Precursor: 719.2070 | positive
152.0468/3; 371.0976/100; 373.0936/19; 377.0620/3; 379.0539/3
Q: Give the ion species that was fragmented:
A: [2M+Na]+
Q: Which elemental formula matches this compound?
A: C16H20N4OS2
Q: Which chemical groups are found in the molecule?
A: amide; thioether; thiophene; pyrimidine
Q: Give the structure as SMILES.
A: CC1CCc2c(sc3nc(SCC(=O)N4CCC4)nc(N)c23)C1
Q: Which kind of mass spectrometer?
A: Bruker timsTOF Pro 2
Q: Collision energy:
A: stepped 20/40/60 eV
Q: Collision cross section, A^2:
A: 252.1
